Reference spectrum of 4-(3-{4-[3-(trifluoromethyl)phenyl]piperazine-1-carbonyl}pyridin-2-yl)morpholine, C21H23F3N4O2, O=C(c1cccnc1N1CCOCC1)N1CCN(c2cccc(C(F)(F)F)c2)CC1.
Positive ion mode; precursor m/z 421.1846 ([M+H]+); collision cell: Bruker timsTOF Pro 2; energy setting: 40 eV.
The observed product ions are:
strong (>30%): 145.0765 [C9H9N2+] 161.0715 191.0818 [C10H11N2O2+]
medium (5-30%): 133.0762 [C8H9N2+] 163.0854 [C9H11N2O+] 173.0716
weak (<5%): 92.0497 [C6H6N+] 119.0607 [C7H7N2+] 135.0921 [C8H11N2+] 147.0556 [C8H7N2O+]
Collision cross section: 201.2
